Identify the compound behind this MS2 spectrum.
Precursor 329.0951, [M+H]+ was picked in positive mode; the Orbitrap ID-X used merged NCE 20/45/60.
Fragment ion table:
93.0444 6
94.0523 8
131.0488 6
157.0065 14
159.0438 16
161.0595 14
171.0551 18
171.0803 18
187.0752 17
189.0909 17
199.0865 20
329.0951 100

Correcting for [M+H]+, the parent compound comes out at 329.0951 - 1.0073 = 328.0878 Da.
With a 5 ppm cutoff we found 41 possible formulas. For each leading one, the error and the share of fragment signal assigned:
C17H16N2O3S -1.0 ppm, 100%
C8H18FN6O3PS -1.4 ppm, 100%
C11H17N6O2PS +2.1 ppm, 100%
C10H13FN8O2S +3.7 ppm, 100%
C14H17FN2O4S -4.5 ppm, 100%
Coverage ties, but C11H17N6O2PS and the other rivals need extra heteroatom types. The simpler C17H16N2O3S is right (-1.0 ppm; RDBE 11).
Consistent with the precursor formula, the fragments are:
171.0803 C12H11O+, loss of C5H6N2O2S
157.0065 C5H5N2O2S+, loss of C12H12O
94.0523 C5H6N2+, loss of C12H11O3S
93.0444 C5H5N2+, loss of C12H12O3S
Putative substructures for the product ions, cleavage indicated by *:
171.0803 *c1ccc2cc(OCC)ccc2c1
157.0065 *S(=O)(=O)Nc1ccncc1
94.0523 *Nc1ccncc1
93.0444 *Nc1ccncc1
Confirmed: CCOc1ccc2cc(S(=O)(=O)Nc3ccncc3)ccc2c1 (C17H16N2O3S).
